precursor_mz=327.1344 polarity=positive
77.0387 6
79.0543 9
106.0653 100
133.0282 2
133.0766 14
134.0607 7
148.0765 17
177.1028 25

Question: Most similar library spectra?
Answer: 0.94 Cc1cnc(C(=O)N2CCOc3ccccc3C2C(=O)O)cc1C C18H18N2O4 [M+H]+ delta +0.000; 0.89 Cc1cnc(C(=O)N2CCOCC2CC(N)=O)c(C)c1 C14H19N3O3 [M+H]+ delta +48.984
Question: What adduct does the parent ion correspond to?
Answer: [M+H]+
Question: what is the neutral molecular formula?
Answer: C18H18N2O4
Question: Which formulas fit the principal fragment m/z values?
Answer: 177.1028 C10H13N2O+, 148.0765 C9H10NO+, 134.0607 C8H8NO+, 133.0766 C8H9N2+, 106.0653 C7H8N+, 79.0543 C6H7+, 77.0387 C6H5+
Question: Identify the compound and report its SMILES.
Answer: Cc1cc(C)nc(C(=O)N2CCOc3ccccc3C2C(=O)O)c1
Question: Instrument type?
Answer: Bruker timsTOF Pro 2
Question: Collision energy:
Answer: 40 eV
Question: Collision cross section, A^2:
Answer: 174.8
